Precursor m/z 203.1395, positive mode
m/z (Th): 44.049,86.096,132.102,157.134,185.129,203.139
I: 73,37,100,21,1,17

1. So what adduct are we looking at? [M+H]+
2. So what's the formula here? C9H18N2O3
3. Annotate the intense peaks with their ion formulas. 157.134 C8H17N2O+, 132.102 C6H14NO2+, 86.096 C5H12N+, 44.049 C2H6N+
4. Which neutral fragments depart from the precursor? CH2O2 (formic acid (or H2O + CO)) to 157.134
5. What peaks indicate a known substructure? 86.096 = leucine/isoleucine immonium
6. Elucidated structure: CC(C)CC(NC(=O)C(C)N)C(=O)O
7. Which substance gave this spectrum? l-alanyl-l-leucine
8. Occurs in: Streptomyces chrestomyceticus, Panax ginseng
9. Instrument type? Orbitrap ID-X
10. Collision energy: NCE 15
